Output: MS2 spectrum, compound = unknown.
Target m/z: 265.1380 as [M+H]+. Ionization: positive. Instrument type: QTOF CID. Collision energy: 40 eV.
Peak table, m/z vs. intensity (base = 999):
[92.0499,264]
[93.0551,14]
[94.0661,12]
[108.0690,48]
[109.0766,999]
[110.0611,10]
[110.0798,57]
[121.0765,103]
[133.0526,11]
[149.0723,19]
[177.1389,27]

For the [M+H]+ case the neutral comes to 265.1380 - 1.0073 = 264.1307 Da.
Taking C14H20N2OS from the 16 candidates at 10 ppm (+4.1 ppm error, RDBE 6).
Reading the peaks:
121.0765 C7H9N2+, loss of C7H12OS
109.0766 C6H9N2+, loss of C8H12OS
108.0690 C6H8N2+, loss of C8H13OS
92.0499 C6H6N+, loss of C8H15NOS
What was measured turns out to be CSCC(=O)Nc1cccc(NC2CCCC2)c1, i.e. C14H20N2OS.
